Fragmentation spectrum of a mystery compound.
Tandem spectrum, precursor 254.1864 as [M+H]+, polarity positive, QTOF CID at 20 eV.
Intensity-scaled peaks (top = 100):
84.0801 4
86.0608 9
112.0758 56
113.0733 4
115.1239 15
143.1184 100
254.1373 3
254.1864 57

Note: [M+H]+ assumed; M = 254.1864 - 1.0073 = 253.1791 Da.
Considering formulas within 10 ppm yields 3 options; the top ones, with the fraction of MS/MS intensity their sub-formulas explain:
C13H23N3O2 +0.4 ppm, 98%
C8H24ClN7 +3.8 ppm, 8%
C10H24FN3O3 -4.1 ppm, 8%
Assigning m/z 86.0608 as C4H8NO+ works for C13H23N3O2; the same peak has no subformula in C8H24ClN7.
Top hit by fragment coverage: C13H23N3O2 [+0.4 ppm, RDBE 4]
Given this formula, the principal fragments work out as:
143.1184 C7H15N2O+, loss of C6H9NO
115.1239 C6H15N2+, loss of C7H9NO2
113.0733 C5H9N2O+, loss of C8H15NO
112.0758 C6H10NO+, loss of C7H14N2O
86.0608 C4H8NO+, loss of C9H16N2O
ID: CN1CCN(C(=O)C2CCC(N)C2)C(C)(C)C1=O  FORMULA: C13H23N3O2
Heads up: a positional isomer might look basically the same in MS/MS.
